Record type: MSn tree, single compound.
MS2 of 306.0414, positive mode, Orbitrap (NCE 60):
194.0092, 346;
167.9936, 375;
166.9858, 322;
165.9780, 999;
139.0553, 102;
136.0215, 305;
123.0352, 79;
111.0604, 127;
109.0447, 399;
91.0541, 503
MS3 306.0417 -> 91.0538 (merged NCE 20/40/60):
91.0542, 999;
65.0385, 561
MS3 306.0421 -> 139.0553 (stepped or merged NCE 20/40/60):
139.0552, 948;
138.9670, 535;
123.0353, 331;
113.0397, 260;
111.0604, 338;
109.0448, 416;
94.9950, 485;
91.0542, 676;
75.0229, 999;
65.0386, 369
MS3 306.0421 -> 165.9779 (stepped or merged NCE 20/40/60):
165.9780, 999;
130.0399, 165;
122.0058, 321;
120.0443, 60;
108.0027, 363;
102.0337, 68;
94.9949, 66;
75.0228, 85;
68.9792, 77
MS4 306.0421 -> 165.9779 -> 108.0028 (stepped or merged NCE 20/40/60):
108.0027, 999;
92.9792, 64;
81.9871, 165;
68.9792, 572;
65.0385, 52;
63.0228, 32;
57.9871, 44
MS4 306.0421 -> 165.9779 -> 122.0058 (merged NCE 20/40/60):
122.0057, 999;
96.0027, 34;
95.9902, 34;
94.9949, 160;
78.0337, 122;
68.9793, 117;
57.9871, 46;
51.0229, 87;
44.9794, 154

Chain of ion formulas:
C15H13FNOS2+ -(C8H6FNOS2)-> C7H7+
C15H13FNOS2+ -(C7H5NS2)-> C8H8FO+
C15H13FNOS2+ -(C8H9FO)-> C7H4NS2+ -(CS)-> C6H4NS+
Ionization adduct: [M+H]+. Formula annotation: C15H12FNOS2. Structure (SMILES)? Fc1ccccc1OCCSc1nc2ccccc2s1.
